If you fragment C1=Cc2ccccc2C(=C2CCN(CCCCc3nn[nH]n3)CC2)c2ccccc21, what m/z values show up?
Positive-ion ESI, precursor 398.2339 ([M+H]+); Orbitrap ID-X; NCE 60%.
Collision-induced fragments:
large (above 30% of base peak): 55.0289,84.0805 [C5H10N+],97.0758
medium (5-30%): 55.0540 [C4H7+],70.0649 [C4H8N+],82.0648 [C5H8N+],96.0805 [C6H10N+],191.0857 [C15H11+],215.0862 [C17H11+],228.0941 [C18H12+],229.1018 [C18H13+],286.1603 [C21H20N+]
